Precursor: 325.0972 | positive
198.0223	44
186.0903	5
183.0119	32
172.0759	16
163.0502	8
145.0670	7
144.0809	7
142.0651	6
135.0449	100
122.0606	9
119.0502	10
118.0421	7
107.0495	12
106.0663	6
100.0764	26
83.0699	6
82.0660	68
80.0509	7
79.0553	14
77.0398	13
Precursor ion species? [M+H]+. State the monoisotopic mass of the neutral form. 324.0892. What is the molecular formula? C13H16N4O4S. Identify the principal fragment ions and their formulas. 198.0223 C8H8NO3S+, 183.0119 C8H7O3S+, 135.0449 C8H7O2+. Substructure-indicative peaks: 77.0398 = phenyl. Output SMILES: CCn1cc(CNS(=O)(=O)c2cc(C)cc(C(=O)O)c2)nn1. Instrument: Bruker timsTOF Pro 2. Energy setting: 40 eV. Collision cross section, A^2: 178.1.
